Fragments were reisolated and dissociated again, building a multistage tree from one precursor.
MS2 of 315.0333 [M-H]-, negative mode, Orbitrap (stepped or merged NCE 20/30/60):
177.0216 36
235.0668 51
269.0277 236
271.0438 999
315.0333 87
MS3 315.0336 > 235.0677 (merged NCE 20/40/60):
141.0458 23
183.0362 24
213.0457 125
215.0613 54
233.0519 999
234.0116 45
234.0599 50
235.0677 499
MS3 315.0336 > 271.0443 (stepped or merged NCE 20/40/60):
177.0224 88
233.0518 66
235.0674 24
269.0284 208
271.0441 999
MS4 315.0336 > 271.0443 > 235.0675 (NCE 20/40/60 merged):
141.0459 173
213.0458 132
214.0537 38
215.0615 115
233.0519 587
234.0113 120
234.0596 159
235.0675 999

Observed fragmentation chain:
C16H9ClFN2O2- -(CHClO2)-> C15H8FN2-
C16H9ClFN2O2- -(CO2)-> C15H9ClFN2- -(ClH)-> C15H8FN2-
formula: C16H10ClFN2O2
smiles: O=C(O)c1cc(Nc2ccc(F)cc2)c2cccc(Cl)c2n1
